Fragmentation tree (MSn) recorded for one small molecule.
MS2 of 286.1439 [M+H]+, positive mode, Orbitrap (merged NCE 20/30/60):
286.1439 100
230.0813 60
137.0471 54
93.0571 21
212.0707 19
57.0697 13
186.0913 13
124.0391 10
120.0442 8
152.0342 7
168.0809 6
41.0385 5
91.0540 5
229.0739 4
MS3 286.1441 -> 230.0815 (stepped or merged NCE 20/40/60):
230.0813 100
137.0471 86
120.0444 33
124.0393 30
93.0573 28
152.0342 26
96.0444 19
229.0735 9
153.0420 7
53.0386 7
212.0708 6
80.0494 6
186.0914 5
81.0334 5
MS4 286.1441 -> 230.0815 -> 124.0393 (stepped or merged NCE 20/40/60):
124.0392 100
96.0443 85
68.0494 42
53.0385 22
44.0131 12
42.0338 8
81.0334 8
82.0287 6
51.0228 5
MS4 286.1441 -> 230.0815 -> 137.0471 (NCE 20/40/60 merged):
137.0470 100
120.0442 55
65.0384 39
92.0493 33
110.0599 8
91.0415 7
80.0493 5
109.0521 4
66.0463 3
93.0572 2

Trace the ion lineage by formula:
C17H20NO3+ -(C4H8)-> C13H12NO3+ -(C7H6O)-> C6H6NO2+
C17H20NO3+ -(C4H8)-> C13H12NO3+ -(C6H5O)-> C7H7NO2+
Question: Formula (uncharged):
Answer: C17H19NO3
Question: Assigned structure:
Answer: CCCCNc1cc(C(=O)O)ccc1Oc1ccccc1
